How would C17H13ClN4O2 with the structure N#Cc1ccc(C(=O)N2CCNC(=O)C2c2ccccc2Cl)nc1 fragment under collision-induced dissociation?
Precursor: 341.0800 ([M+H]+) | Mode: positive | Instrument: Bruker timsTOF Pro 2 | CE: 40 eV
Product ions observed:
103.0297 [65] C6H3N2+
117.0462 [6]
125.0162 [18] C7H6Cl+
130.0410 [46]
131.0248 [61] C7H3N2O+
140.0260 [12] C7H7ClN+
144.0574 [4]
156.0564 [6] C9H6N3+
160.0513 [15] C8H6N3O+
171.0669 [32] C9H7N4+
173.0831 [19]
174.0667 [100] C9H8N3O+
CCS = 177.8
